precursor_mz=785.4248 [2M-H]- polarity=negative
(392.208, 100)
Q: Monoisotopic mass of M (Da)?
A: 393.2165
Q: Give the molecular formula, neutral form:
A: C22H27N5O2
Q: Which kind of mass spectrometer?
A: Bruker timsTOF Pro 2
Q: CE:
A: 20 eV
Q: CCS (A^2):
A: 273.2
